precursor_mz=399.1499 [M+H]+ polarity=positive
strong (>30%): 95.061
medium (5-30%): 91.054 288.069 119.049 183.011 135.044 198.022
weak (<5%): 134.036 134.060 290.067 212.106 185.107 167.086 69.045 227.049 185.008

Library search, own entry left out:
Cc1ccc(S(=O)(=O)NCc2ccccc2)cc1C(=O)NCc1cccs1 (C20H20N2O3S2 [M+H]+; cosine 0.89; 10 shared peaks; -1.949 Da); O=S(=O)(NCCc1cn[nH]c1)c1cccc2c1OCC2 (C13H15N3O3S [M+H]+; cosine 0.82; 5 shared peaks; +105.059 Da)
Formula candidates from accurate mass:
C18H24F5O2P (-2.0 ppm), C20H22N4O3S (+3.4 ppm), C15H28FN2O5PS (-3.6 ppm), C16H26F3N2O2PS (+5.4 ppm); 146 CHNOPSFCl formulas within 10 ppm
Predicted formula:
C20H22N4O3S
Signature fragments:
91.054 = benzyl/tropylium
In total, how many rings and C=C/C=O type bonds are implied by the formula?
12
Which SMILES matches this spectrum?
Cc1ccc(S(=O)(=O)NCc2ccccc2)cc1C(=O)NC(C)c1ncc[nH]1
Instrument:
Bruker timsTOF Pro 2
Collision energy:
40 eV
CCS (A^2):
195.3
